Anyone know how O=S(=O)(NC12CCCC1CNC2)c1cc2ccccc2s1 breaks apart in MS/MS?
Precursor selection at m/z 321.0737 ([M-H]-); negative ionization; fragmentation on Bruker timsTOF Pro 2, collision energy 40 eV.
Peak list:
(133.011,100)
(147.014,55)
(149.006,2)
(211.984,10)
(321.074,38)
